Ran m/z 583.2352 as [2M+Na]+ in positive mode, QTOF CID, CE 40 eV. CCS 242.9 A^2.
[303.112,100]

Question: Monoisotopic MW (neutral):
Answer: 280.1223
Question: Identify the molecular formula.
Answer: C14H17FN2O3
